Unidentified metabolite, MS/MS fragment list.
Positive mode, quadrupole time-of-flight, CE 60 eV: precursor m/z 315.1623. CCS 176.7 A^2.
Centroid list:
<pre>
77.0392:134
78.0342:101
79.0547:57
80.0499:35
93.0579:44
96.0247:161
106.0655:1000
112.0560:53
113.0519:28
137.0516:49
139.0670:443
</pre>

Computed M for [M+H]+: 315.1623 - 1.0073 = 314.1550
Formula: C17H19FN4O, +2.3 ppm, RDBE 10 (one of 35 candidates at 10 ppm).
Interpretation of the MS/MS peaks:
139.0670 C7H8FN2+, loss of C10H12N2O
137.0516 C7H6FN2+, loss of C10H14N2O
106.0655 C7H8N+, loss of C10H12FN3O
96.0247 C5H3FN+, loss of C12H17N3O
80.0499 C5H6N+, loss of C12H14FN3O
78.0342 C5H4N+, loss of C12H16FN3O
Bond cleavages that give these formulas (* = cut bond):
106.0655 *CCc1ccncc1
96.0247 *c1ccc(F)cn1
80.0499 *c1ccncc1
78.0342 *c1ccncc1
The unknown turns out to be 1-[4-(5-fluoropyridin-2-yl)piperazin-1-yl]-3-(pyridin-4-yl)propan-1-one; its formula is C17H19FN4O and its SMILES is O=C(CCc1ccncc1)N1CCN(c2ccc(F)cn2)CC1.
